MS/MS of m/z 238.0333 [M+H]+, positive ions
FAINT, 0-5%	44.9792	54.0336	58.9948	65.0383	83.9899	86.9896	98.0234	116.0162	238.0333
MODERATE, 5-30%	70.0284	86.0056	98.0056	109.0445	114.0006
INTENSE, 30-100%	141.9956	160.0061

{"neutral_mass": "237.0260", "formula": "C11H8FNO2S", "fragments": "141.9956 C5H4NO2S+, 109.0445 C7H6F+, 86.0056 C3H4NS+", "diagnostic_ions": "109.0445 = fluorobenzyl", "smiles": "O=C(O)c1cnc(Cc2ccccc2F)s1", "instrument": "Orbitrap ID-X", "collision_energy": "45% (normalized)"}
